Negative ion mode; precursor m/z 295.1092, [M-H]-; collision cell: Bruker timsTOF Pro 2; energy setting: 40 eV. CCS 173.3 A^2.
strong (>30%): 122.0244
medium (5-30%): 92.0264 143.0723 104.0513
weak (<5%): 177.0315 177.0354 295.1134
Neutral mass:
296.1161
Which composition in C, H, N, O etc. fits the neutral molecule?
C17H16N2O3
MS2 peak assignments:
122.0244 C6H4NO2-, 104.0513 C7H6N-, 92.0264 C6H4O-
Loss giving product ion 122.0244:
C11H11NO
Elucidated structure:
O=C(NCc1ccc([N+](=O)[O-])cc1)C1(c2ccccc2)CC1
Identified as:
N-[(4-nitrophenyl)methyl]-1-phenylcyclopropane-1-carboxamide
